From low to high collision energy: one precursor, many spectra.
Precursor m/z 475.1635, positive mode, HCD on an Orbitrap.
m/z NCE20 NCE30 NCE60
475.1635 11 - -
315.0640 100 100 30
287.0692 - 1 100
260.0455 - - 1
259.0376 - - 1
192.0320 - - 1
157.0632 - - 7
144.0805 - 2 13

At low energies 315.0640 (C15H12ClN4O2+) dominates the spectrum; 287.0692 (C14H12ClN4O+) does so at high energies.
Adduct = [M+H]+
Formula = C25H23ClN6O2
Smiles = O=C(CCCc1nnc2c(=O)n(-c3ccc(Cl)cc3)ccn12)NCCc1c[nH]c2ccccc12
Name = 4-[7-(4-CHLOROPHENYL)-8-OXO-7H,8H-[1,2,4]TRIAZOLO[4,3-A]PYRAZIN-3-YL]-N-[2-(1H-INDOL-3-YL)ETHYL]BUTANAMIDE
